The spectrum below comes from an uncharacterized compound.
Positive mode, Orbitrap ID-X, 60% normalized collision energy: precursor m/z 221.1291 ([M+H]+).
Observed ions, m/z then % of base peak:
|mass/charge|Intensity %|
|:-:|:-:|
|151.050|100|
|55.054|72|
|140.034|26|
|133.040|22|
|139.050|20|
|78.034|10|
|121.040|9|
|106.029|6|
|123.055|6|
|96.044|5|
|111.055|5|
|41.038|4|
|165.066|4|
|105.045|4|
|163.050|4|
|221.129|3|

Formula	C12H16N2O2
Smiles	O=C(O)c1ccc(N2CCCCCC2)nc1
